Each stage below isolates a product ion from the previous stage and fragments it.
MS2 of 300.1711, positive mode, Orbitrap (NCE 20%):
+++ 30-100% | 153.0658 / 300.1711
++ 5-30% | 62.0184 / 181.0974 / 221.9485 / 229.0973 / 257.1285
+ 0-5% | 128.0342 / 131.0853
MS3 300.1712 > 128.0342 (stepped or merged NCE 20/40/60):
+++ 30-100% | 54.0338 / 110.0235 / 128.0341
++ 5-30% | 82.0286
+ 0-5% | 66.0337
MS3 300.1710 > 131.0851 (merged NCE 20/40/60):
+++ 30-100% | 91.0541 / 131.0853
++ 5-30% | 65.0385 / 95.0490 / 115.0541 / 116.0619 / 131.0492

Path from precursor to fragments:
C17H22N3O2+ -(C7H11N3O2)-> C10H11+
1. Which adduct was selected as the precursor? [M+H]+
2. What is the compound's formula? C17H21N3O2
3. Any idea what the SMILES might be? CCC1CN(c2ccccc2)CCN1C(=O)c1coc(C)n1
